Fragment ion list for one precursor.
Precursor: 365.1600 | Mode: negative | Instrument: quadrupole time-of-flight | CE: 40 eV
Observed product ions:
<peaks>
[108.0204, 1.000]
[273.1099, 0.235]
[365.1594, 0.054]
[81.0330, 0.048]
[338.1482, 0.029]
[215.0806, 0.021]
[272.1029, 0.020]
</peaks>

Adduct [M-H]- -> M = 365.1600 + 1.0073 = 366.1673 Da
Note: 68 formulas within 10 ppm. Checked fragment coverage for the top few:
C18H21F3N4O +1.4 ppm, 100%
C16H18N10O +2.1 ppm, 100%
C16H26N6S2 +3.4 ppm, 100%
C20H22N4O3 -5.2 ppm, 100%
C11H18F4N10 +5.7 ppm, 100%
Fragment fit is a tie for C18H21F3N4O and C16H18N10O. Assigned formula C18H21F3N4O (+1.4 ppm, RDBE 9).
MS2 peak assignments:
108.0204 C4H2N3O-, loss of C14H18F3N
81.0330 C5H5O-, loss of C13H15F3N4
Assign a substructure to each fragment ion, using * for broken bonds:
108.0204 *C(=O)Nc1cnn(*)c1
So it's O=C(CC1CCC(C(F)(F)F)CC1)Nc1cnn(Cc2ccncc2)c1, which fits C18H21F3N4O.
